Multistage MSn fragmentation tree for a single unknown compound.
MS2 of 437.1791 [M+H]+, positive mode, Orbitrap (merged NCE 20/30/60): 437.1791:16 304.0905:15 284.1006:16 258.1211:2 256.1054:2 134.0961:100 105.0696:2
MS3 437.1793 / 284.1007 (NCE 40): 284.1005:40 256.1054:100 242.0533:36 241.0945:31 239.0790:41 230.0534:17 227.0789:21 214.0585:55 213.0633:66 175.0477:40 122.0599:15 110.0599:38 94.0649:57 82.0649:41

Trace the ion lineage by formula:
C21H24F3N4O3+, minus C8H11NO2 gives C13H13F3N3O+
Formula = C21H23F3N4O3
Smiles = Cc1ccc(N2CC(C(=O)N3CCC(c4nnc(C(F)(F)F)o4)CC3)CC2=O)cc1C
